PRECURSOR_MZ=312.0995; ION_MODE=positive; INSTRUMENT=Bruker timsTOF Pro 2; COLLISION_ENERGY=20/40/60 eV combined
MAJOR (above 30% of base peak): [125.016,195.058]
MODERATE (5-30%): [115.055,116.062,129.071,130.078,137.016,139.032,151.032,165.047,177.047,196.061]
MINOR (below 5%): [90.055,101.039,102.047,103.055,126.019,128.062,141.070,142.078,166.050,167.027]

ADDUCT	[M+H]+
NEUTRAL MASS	311.0924
CANDIDATE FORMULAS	C15H18ClNO4 (-0.7 ppm), C12H19ClFNO5 (-4.4 ppm), C16H14ClN5 (-5.0 ppm), C12H15FN5O2P (-8.1 ppm), C14H13N7S (-9.9 ppm); 48 CHNOPSFCl formulas within 10 ppm
FORMULA	C15H18ClNO4
FRAGMENTS	195.058 C11H12ClO+; 137.016 C8H6Cl+; 125.016 C7H6Cl+
SMILES	CN(CC(=O)O)C(=O)C1(c2ccc(Cl)cc2)CCOCC1
